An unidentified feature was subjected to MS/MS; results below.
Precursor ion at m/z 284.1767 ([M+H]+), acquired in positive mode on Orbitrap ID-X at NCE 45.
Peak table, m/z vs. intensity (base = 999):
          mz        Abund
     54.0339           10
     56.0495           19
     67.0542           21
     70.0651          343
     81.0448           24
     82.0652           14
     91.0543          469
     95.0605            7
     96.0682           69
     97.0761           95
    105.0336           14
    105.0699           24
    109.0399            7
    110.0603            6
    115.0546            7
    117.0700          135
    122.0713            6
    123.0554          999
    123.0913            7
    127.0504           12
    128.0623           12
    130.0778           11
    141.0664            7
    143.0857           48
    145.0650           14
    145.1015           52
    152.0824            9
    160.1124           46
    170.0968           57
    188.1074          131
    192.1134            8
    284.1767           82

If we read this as [M+H]+, the neutral should be 284.1767 - 1.0073 = 283.1694 Da.
Formula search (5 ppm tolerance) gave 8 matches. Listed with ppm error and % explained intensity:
C14H22FN3O2 -0.6 ppm, 90%
C15H26NO2P -2.4 ppm, 44%
C17H21N3O +3.4 ppm, 99%
Of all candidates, C17H21N3O explains the product ions best (+3.4 ppm, RDBE 9).
The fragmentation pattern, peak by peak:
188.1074 C12H14NO+, loss of C5H8N2
123.0554 C6H7N2O+, loss of C11H15N
117.0700 C9H9+, loss of C8H13N3O
91.0543 C7H7+, loss of C10H15N3O; benzyl/tropylium
70.0651 C4H8N+, loss of C13H14N2O; pyrrolinium (proline/pyrrolidine immonium)
Assign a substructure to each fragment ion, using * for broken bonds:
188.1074 *C(=O)N1CCCC1Cc1ccccc1
123.0554 *C(=O)c1cc(C)nn1C
117.0700 *CC(*)Cc1ccccc1
91.0543 *Cc1ccccc1
Final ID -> Cc1cc(C(=O)N2CCCC2Cc2ccccc2)n(C)n1 | C17H21N3O
